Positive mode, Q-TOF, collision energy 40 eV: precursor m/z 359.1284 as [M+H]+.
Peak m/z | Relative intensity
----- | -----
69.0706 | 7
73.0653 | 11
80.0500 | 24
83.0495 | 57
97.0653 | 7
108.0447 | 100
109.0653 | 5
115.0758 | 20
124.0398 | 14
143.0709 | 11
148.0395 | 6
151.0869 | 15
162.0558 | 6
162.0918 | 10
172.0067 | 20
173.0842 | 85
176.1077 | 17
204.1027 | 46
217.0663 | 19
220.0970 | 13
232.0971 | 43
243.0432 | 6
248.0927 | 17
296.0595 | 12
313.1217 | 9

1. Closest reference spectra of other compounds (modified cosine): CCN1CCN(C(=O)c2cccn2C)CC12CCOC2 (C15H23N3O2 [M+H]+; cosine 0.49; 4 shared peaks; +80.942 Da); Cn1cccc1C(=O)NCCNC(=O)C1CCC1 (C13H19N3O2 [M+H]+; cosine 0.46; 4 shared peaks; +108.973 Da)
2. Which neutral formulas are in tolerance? C11H21F2N4O5P (-1.8 ppm), C15H22N2O6S (+3.5 ppm), C18H27ClOS2 (+5.4 ppm); 96 CHNOPSFCl formulas within 10 ppm
3. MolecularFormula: C15H22N2O6S
4. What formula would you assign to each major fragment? 232.0971 C13H14NO3+; 204.1027 C12H14NO2+; 173.0842 C11H11NO+; 108.0447 C6H6NO+; 83.0495 C5H7O+
5. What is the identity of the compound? 4-{[5-(dimethylsulfamoyl)-2-hydroxyphenyl]carbamoyl}-3,3-dimethylbutanoic acid
6. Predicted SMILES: CN(C)S(=O)(=O)c1ccc(O)c(NC(=O)CC(C)(C)CC(=O)O)c1
